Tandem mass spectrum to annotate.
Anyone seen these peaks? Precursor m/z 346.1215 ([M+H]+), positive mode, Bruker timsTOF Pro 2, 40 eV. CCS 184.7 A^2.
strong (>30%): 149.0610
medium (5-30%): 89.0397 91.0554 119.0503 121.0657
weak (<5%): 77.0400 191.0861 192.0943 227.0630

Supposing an [M+H]+ ion, M works out to 346.1215 - 1.0073 = 345.1142 Da.
Formula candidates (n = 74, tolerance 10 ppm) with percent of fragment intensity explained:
C17H19N3O3S -1.4 ppm, 100%
C14H17F2N3O5 +1.7 ppm, 100%
C19H20ClNO3 +3.0 ppm, 100%
On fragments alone C19H20ClNO3 and C17H19N3O3S are a draw. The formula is C19H20ClNO3 (+3.0 ppm, RDBE 10).
Peak-by-peak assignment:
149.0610 C9H9O2+, loss of C10H12ClNO
121.0657 C8H9O+, loss of C11H12ClNO2
119.0503 C8H7O+, loss of C11H14ClNO2
91.0554 C7H7+, loss of C12H14ClNO3; benzyl/tropylium
89.0397 C7H5+, loss of C12H16ClNO3
77.0400 C6H5+, loss of C13H16ClNO3; phenyl
Each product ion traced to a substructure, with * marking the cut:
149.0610 *C(=O)c1cccc(COC)c1
121.0657 *c1cccc(COC)c1
119.0503 *c1cccc(COC)c1
91.0554 *Cc1cccc(*)c1
Hit: 2-(3-chlorophenyl)-4-[3-(methoxymethyl)benzoyl]morpholine, C19H20ClNO3, COCc1cccc(C(=O)N2CCOC(c3cccc(Cl)c3)C2)c1
